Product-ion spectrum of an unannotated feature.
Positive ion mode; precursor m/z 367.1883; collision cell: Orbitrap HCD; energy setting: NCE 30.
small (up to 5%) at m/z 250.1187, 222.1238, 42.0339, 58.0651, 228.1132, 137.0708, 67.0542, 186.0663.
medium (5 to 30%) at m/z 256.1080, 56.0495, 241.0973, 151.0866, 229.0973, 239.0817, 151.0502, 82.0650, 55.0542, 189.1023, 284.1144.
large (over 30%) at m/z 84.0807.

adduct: [M+H]+
neutral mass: 366.1804
precursor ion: C19H23N6O2+
fragments: 189.1023 C11H13N2O+, 84.0807 C5H10N+, 82.0650 C5H8N+, 56.0495 C3H6N+, 55.0542 C4H7+
diagnostic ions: 84.0807 = tetrahydropyridinium (piperidine type)
formula: C19H22N6O2
rdbe: 12
groups: amide; secondary amine; benzene ring; piperidine
smiles: Cc1nc(-c2cccc(NC(=O)c3cn(C4CCNCC4)nn3)c2)oc1C
